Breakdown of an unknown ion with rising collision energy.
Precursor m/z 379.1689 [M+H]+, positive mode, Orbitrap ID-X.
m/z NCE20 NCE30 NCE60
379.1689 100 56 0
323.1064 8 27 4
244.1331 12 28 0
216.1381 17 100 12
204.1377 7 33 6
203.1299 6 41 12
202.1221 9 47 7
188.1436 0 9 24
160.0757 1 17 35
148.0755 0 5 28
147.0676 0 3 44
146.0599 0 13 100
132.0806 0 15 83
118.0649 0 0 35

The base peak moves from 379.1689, C19H27N2O4S+, at the lowest energy to 146.0599, C9H8NO+, at the highest.
Question: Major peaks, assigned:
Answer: 323.1064 C15H19N2O4S+, 244.1331 C15H18NO2+, 216.1381 C14H18NO+, 204.1377 C13H18NO+, 203.1299 C13H17NO+, 202.1221 C13H16NO+, 188.1436 C13H18N+, 160.0757 C10H10NO+
Question: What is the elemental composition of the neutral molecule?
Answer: C19H26N2O4S
Question: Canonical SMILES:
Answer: CC(C)CCn1ccc2c(OCC(=O)NC3CCS(=O)(=O)C3)cccc21
Question: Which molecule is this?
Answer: EiM08-38392
